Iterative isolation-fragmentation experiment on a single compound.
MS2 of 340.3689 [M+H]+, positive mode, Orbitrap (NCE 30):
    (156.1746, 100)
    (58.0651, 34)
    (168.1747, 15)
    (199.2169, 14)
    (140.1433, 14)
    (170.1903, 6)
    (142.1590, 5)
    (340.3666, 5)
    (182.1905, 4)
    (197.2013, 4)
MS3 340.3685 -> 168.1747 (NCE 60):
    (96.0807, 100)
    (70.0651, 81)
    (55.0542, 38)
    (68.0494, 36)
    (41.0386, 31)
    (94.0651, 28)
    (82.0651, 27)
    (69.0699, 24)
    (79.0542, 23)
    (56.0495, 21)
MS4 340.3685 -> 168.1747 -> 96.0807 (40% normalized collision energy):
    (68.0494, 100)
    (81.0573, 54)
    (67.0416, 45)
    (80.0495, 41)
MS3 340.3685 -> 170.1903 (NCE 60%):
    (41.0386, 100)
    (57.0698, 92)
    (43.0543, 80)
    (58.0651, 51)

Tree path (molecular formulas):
C21H46N3+ -(C10H24N2)-> C11H22N+ -(C5H12)-> C6H10N+
C21H46N3+ -(C10H22N2)-> C11H24N+
Question: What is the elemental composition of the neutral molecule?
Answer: C21H45N3
Question: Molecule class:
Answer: Organoheterocyclic compounds > Diazinanes
Question: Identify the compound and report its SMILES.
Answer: CCCCC(CC)CN1CN(CC(CC)CCCC)CC(C)(N)C1
Question: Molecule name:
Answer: hexetidine
